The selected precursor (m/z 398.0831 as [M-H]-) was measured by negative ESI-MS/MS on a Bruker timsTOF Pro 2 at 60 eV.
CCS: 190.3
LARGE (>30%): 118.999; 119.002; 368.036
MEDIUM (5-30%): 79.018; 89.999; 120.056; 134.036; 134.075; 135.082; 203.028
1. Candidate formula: C18H22ClNO5S
2. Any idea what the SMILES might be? COc1cc(NS(=O)(=O)c2cc(C(C)C)ccc2OC)c(OC)cc1Cl
